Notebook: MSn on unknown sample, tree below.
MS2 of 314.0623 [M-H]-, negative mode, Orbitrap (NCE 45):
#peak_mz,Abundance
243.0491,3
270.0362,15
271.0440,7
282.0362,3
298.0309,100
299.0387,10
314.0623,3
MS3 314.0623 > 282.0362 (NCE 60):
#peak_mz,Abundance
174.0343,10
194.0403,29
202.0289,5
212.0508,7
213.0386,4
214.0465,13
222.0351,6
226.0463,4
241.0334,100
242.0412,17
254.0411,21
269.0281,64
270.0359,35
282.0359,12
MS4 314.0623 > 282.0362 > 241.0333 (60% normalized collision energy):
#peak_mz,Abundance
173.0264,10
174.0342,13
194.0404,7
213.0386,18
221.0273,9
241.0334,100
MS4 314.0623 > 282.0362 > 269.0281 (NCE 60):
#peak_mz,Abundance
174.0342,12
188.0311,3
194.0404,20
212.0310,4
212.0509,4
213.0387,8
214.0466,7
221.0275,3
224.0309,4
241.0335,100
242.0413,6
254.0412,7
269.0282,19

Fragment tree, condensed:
C17H10F2NO3- -(CH4O)-> C16H6F2NO2- -(C2HO)-> C14H5F2NO-
C17H10F2NO3- -(CH4O)-> C16H6F2NO2- -(CH)-> C15H5F2NO2-
{"formula": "C17H11F2NO3", "smiles": "COc1ccc(C(=O)c2c[nH]c3cc(F)c(F)cc3c2=O)cc1"}
